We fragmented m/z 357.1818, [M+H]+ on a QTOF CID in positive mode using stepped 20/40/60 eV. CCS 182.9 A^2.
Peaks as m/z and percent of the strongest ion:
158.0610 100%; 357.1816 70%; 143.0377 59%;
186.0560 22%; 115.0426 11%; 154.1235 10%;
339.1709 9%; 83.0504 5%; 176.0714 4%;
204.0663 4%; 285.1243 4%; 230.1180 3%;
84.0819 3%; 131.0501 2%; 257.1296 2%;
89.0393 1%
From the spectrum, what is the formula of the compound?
C20H24N2O4
What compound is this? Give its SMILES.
COc1nc(C(=O)N2CC(C)(C)OC3(CCOC3)C2)cc2ccccc12
